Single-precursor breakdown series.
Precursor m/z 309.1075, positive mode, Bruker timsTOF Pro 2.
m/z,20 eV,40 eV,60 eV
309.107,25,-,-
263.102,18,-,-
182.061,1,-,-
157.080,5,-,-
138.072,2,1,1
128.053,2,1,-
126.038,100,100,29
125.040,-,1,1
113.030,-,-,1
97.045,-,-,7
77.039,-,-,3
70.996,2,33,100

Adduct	[M+H]+
Formula	C15H17FN2O2S
Smiles	CCc1nc(CN(C)C(C(=O)O)c2ccccc2F)cs1
